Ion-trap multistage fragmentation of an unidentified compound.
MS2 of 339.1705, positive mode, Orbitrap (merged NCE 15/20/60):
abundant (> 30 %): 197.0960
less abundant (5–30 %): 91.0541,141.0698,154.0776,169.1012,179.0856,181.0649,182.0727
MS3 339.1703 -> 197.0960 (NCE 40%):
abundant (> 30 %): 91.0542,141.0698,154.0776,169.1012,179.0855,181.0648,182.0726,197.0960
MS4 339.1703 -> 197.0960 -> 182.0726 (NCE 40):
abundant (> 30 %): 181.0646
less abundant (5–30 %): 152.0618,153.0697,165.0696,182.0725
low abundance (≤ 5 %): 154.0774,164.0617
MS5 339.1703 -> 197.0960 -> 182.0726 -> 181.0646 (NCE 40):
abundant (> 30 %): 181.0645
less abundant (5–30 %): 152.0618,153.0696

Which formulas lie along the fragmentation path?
C20H23N2O3+ -(C6H10N2O2)-> C14H13O+ -(CH3)-> C13H10O+ -(H)-> C13H9O+
Ion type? [M+H]+
Candidate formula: C20H22N2O3
Connectivity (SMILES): Cc1ccc(Oc2ccccc2CNC(=O)C2CCNC(=O)C2)cc1
